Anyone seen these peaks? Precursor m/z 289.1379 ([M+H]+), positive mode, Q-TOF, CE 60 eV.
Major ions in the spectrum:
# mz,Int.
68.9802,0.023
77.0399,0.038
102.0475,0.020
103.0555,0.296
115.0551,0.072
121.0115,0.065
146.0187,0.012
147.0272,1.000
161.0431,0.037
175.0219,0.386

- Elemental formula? C16H20N2OS
- Please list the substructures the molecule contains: amide, tertiary amine, benzene ring, pyrrolidine, thiophene
- Structural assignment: Cc1cccc2cc(C(=O)NCC3CCN(C)C3)sc12
